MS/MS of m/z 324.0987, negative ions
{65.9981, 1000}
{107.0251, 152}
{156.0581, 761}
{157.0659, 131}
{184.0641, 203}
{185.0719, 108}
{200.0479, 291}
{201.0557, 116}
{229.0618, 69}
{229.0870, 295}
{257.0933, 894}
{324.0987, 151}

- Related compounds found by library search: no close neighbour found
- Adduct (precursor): [M-H]-
- Candidate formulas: C17H15N3O4 (-0.9 ppm), C17H21ClFNS (-2.3 ppm), C10H15N9O2S (-3.0 ppm); 29 CHNOPSFCl formulas within 5 ppm
- What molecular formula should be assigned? C17H15N3O4
- Formula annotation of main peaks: 257.0933 C14H13N2O3-, 201.0557 C12H9O3-, 200.0479 C12H8O3-, 184.0641 C11H8N2O-, 157.0659 C11H9O-, 156.0581 C11H8O-, 107.0251 C5H3N2O-, 65.9981 C3NO-
- Proposed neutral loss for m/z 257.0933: C3HNO
- Molecular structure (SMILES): CCOC(=O)c1ccc(-c2ccc(C=NNC(=O)CC#N)o2)cc1
- MS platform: Orbitrap ID-X, MSn scans merged into one pseudo-MS2
- Collision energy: stepped or merged NCE 20/30/40/60
